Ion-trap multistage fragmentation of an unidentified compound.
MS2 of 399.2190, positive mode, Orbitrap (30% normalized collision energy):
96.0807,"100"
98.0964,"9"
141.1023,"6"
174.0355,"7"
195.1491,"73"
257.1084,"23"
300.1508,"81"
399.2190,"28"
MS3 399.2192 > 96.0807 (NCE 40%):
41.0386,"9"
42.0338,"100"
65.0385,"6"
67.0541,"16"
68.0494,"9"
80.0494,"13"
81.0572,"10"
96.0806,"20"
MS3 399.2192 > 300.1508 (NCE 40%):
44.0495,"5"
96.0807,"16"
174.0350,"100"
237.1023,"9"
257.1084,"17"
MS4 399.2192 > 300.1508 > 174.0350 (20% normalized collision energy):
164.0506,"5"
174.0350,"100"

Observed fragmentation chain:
C22H28FN4O2+ -(C16H18FN3O2)-> C6H10N+
C22H28FN4O2+ -(C5H9NO)-> C17H19FN3O+ -(C7H14N2)-> C10H5FNO+
{"adduct": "[M+H]+", "formula": "C22H27FN4O2", "smiles": "CN(C(=O)c1cc2cccnc2cc1F)C1CCN(CC(=O)N2CCCC2)CC1"}
